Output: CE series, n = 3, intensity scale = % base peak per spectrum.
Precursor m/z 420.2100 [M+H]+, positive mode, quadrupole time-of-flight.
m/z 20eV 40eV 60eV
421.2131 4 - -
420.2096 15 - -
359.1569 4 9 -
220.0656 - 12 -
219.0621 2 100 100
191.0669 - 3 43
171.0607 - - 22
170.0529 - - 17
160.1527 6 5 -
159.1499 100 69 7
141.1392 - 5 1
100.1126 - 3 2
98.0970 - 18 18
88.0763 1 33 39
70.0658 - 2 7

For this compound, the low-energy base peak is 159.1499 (C8H19N2O+) and the high-energy base peak is 219.0621 (C13H9F2O+).
1. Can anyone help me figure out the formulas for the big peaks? 219.0621 C13H9F2O+, 191.0669 C12H9F2+, 171.0607 C12H8F+, 159.1499 C8H19N2O+, 98.0970 C6H12N+, 88.0763 C4H10NO+
2. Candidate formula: C22H27F2N3O3
3. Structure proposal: CC1(C)CN(C(=O)NCc2ccc(Oc3ccccc3F)c(F)c2)CCN1CCO
